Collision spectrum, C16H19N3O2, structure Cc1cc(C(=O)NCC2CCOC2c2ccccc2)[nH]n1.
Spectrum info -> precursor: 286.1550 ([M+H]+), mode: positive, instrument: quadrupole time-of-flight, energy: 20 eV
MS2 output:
[138.0669] 100 <C6H8N3O+>
[109.0401] 94 <C5H5N2O+>
[143.0856] 10 <C11H11+>
[126.0665] 9 <C5H8N3O+>
[128.0629] 3 <C10H8+>
[270.1596] 3 <C16H20N3O+>
[161.0959] 2 <C11H13O+>
